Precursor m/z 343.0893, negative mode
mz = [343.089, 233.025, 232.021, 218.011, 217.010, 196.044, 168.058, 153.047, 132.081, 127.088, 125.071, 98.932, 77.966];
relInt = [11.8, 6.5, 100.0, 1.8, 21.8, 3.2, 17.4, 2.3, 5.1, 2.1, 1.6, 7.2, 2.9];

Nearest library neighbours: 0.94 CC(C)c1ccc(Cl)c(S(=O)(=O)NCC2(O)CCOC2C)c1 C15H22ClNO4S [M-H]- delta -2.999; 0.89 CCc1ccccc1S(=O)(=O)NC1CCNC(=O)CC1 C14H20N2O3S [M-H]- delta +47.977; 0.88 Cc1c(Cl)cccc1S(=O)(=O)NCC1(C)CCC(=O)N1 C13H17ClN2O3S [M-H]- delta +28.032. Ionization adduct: [M-H]-. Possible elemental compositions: C12H16N4O8 (-0.7 ppm), C15H21ClN2O3S (+1.3 ppm), C13H23ClF2N2S2 (+1.9 ppm), C13H26ClO4PS (-3.5 ppm), C10H21FN4O4S2 (-6.5 ppm); 95 CHNOPSFCl formulas within 10 ppm. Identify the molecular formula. C15H21ClN2O3S. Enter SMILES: CC(C)c1ccc(Cl)c(S(=O)(=O)NC2CCCCNC2=O)c1. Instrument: Bruker timsTOF Pro 2. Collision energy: 40 eV. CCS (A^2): 178.0.
